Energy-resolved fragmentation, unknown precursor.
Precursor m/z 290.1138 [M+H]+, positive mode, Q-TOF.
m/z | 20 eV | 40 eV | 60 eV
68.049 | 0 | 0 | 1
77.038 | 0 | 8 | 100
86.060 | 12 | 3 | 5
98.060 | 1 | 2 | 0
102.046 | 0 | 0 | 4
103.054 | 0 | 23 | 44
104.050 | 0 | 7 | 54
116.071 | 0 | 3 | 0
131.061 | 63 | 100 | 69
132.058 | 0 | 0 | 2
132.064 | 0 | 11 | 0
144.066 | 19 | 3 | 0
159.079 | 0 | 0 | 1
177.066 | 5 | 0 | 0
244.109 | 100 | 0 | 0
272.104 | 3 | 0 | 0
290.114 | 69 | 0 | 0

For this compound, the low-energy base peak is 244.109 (C13H14N3O2+) and the high-energy base peak is 77.038 (C6H5+).
FRAGMENTS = 244.109 C13H14N3O2+, 144.066 C6H10NO3+, 131.061 C8H7N2+, 86.060 C4H8NO+, 77.038 C6H5+
FORMULA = C14H15N3O4
SMILES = O=C(O)C1COCCN1C(=O)Cn1ncc2ccccc21
